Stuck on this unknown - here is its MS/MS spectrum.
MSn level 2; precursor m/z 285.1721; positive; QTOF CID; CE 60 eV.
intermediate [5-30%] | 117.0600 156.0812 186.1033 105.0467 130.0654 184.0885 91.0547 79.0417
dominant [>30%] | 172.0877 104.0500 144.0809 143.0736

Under [M+H]+, neutral M equals 285.1721 - 1.0073 = 284.1648 Da.
The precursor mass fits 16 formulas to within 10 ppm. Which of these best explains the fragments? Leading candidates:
C14H25N2O2P -1.9 ppm, 71%
C16H20N4O +3.9 ppm, 87%
C8H24N6O3S +6.2 ppm, 52%
C9H17FN10 +9.3 ppm, 87%
Explained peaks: C16H20N4O ties C9H17FN10. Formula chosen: C16H20N4O (+3.9 ppm, RDBE 9).
Peak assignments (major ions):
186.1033 C11H12N3+, loss of C5H9NO
184.0885 C11H10N3+, loss of C5H11NO
172.0877 C10H10N3+, loss of C6H11NO
105.0467 C6H5N2+, loss of C10H16N2O
104.0500 C7H6N+, loss of C9H15N3O
79.0417 C5H5N+, loss of C11H16N3O
Taken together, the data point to C1(c2cc(-c3ccncc3)[nH]n2)CCN(C(=O)CC)CC1 (C16H20N4O).
